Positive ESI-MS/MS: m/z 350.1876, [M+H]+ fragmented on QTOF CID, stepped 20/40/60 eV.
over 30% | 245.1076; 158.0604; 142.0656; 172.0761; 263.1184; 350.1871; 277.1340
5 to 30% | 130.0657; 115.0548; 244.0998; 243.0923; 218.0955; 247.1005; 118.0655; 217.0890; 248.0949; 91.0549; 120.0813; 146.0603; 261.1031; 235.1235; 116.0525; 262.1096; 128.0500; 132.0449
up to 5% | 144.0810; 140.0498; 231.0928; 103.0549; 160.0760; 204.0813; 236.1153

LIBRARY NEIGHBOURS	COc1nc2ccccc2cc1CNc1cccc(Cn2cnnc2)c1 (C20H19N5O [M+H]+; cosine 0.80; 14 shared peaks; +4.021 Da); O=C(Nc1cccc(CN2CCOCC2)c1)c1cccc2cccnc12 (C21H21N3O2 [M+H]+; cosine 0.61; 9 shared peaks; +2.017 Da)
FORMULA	C21H23N3O2
FRAGMENTS	277.1340 C18H17N2O+; 263.1184 C17H15N2O+; 245.1076 C17H13N2+; 244.0998 C17H12N2+; 172.0761 C11H10NO+; 158.0604 C10H8NO+; 142.0656 C10H8N+; 130.0657 C9H8N+
SMILES	O=C(C)N(C)Cc1cccc(NCc2cc3ccccc3nc2OC)c1
